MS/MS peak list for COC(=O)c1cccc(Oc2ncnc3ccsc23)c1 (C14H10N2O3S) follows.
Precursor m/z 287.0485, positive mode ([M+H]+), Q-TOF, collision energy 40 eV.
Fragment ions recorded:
70.9951 8
75.0229 2 C6H3+
77.0385 3 C6H5+
98.0060 27
103.0183 4 C7H3O+
119.0131 3 C7H3O2+
120.0210 4 C7H4O2+
126.0013 100
135.0446 14 C8H7O2+
153.0123 11 C6H5N2OS+
162.0556 8
199.0333 2 C11H7N2S+
227.0281 7 C12H7N2OS+
255.0235 3 C13H7N2O2S+
287.0484 7 C14H11N2O3S+
Ion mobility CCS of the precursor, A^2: 167.4
